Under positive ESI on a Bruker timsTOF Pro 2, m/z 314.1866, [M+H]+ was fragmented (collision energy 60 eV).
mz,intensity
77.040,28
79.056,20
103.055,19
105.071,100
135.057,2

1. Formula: C18H23N3O2
2. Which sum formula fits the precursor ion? C18H24N3O2+
3. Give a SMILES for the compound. Cc1cccc(CN(C)C(=O)c2n[nH]c3c2CC(C)OC3C)c1
